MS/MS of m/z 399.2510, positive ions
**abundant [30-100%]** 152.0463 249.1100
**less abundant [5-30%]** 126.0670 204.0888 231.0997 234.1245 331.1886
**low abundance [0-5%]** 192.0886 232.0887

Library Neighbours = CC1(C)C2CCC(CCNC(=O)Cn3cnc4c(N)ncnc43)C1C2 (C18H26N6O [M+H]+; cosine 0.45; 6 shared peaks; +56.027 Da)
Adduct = [M+H]+
Candidate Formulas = C16H33F3N6S (-0.6 ppm), C18H39O7P (+1.0 ppm), C21H30N6O2 (+1.8 ppm), C19H35N4O3P (-2.4 ppm), C22H39O2PS (+7.2 ppm); 53 CHNOPSFCl formulas within 10 ppm
Formula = C21H30N6O2
Precursor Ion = C21H31N6O2+
Smiles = Cc1c(NC(=O)c2cnn(CC(=O)NC3CCCCC3)c2)cnn1C1CCCC1
Instrument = Bruker timsTOF Pro 2
Collision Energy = 40 eV
Ccs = 219.3
